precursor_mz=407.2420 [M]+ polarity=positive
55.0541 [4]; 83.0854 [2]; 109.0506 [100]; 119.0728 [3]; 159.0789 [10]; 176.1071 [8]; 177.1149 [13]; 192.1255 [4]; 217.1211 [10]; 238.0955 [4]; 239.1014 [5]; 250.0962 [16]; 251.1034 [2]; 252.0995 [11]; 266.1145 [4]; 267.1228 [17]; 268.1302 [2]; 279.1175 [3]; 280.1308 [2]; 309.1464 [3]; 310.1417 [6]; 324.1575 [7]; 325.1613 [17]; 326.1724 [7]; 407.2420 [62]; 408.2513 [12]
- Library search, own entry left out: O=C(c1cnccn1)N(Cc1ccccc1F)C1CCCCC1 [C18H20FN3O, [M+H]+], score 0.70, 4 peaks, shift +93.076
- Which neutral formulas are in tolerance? C14H33N9O3S (-0.4 ppm), C22H29N7O (-2.0 ppm), C19H38FN3OS2 (-3.6 ppm); 23 CHNOPSFCl formulas within 5 ppm
- Identify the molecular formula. C22H29N7O
- Fragmentation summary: 326.1724 C16H20N7O+; 324.1575 C16H18N7O+; 252.0995 C12H10N7+; 177.1149 C11H15NO+; 176.1071 C11H14NO+
- How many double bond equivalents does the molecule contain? 12
- Compound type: Organoheterocyclic compounds > Oxazinanes > Morpholines
- Connectivity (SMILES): n1c(Nc2ccc(N3CCOCC3)cc2C)nc(NC2CCCCC2)c2[nH]cnc12
- Instrument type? Orbitrap ID-X
- Which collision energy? NCE 20/60 merged
